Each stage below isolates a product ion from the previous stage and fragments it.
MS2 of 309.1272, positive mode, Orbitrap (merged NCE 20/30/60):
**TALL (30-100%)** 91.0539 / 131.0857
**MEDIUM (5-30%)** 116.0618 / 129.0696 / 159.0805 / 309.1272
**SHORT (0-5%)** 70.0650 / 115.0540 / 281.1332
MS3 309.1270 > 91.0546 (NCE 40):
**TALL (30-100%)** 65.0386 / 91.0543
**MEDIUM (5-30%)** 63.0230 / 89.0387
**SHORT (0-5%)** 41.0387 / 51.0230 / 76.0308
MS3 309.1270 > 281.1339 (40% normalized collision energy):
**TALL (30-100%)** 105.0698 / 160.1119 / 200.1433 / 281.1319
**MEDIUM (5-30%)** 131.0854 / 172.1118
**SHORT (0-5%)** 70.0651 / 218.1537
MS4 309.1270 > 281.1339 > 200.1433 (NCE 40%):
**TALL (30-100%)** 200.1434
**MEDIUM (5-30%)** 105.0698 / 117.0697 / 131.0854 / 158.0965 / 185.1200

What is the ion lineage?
C15H21N2O3S+ -(C8H14N2O3S)-> C7H7+
C15H21N2O3S+ -(CO)-> C14H21N2O2S+ -(H3NO2S)-> C14H18N+
Q: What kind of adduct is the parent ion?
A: [M+H]+
Q: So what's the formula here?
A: C15H20N2O3S
Q: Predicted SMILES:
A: Cc1cccc(C2(C(=O)N3CCC(S(N)(=O)=O)C3)CC2)c1
